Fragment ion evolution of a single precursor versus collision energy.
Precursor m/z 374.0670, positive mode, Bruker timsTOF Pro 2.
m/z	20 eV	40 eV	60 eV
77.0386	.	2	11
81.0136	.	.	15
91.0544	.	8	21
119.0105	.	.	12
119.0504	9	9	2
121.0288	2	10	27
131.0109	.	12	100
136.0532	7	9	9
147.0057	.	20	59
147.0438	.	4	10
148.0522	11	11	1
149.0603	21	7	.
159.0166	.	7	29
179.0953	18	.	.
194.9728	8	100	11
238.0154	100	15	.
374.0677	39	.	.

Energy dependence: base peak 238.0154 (C8H7F3NO2S+) at low CE -> 131.0109 (C6H2F3+) at high CE.
adduct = [M+H]+
fragments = 238.0154 C8H7F3NO2S+; 194.9728 C6H2F3O2S+; 148.0522 C9H8O2+; 131.0109 C6H2F3+; 121.0288 C7H5O2+; 91.0544 C7H7+; 77.0386 C6H5+
formula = C16H14F3NO4S
smiles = CN(CC1COc2ccccc2O1)S(=O)(=O)c1ccc(F)c(F)c1F
name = N-[(2,3-dihydro-1,4-benzodioxin-2-yl)methyl]-2,3,4-trifluoro-N-methylbenzene-1-sulfonamide
